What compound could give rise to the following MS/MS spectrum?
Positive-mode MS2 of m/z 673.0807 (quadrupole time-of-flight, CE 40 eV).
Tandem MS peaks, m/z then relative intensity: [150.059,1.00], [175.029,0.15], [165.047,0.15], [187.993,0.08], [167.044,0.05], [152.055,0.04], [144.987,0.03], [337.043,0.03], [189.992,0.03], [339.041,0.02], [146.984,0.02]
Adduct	[2M+H]+
Formula	C12H17ClN2O3S2
Smiles	O=C(NCCc1ccc(Cl)s1)NC1CCCS(=O)(=O)C1
